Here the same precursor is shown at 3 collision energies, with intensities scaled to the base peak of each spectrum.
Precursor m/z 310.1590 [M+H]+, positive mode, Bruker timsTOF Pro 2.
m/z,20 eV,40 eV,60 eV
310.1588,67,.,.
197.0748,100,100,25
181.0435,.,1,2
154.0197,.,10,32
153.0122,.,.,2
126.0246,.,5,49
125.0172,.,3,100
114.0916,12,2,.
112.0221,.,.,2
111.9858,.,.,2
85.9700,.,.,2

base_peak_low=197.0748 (C9H13N2OS+); base_peak_high=125.0172 (C5H5N2S+)
fragments: 197.0748 C9H13N2OS+, 154.0197 C6H6N2OS+, 126.0246 C5H6N2S+, 125.0172 C5H5N2S+, 114.0916 C6H12NO+
formula: C15H23N3O2S
smiles: Cc1nc(CC(C)C)c(NC(=O)N2C3CCC2COC3)s1
